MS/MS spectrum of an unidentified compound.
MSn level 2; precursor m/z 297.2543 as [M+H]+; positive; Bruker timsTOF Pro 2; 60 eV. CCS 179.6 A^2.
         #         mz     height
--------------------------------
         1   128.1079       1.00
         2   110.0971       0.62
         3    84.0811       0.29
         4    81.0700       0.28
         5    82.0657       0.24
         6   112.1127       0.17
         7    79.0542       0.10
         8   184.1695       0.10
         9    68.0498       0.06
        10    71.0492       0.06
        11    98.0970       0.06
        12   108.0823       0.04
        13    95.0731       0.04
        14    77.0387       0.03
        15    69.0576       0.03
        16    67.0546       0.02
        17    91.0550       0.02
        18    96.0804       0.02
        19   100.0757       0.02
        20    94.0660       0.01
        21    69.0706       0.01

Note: [M+H]+ assumed; M = 297.2543 - 1.0073 = 296.2470 Da.
Filtering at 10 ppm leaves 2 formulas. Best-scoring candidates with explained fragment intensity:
C17H32N2O2 +2.2 ppm, 89%
C10H29FN8O +7.4 ppm, 6%
Consensus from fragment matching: C17H32N2O2 (+2.2 ppm error, RDBE 3).
Observed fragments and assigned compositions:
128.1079 C7H14NO+, loss of C10H19NO
112.1127 C7H14N+, loss of C10H19NO2
110.0971 C7H12N+, loss of C10H21NO2
84.0811 C5H10N+, loss of C12H23NO2; tetrahydropyridinium (piperidine type)
82.0657 C5H8N+, loss of C12H25NO2
81.0700 C6H9+, loss of C11H24N2O2
79.0542 C6H7+, loss of C11H26N2O2
Correct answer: C1(OCC(C)C)CCN(C(C)C(=O)N2CCCCC2)CC1 with formula C17H32N2O2
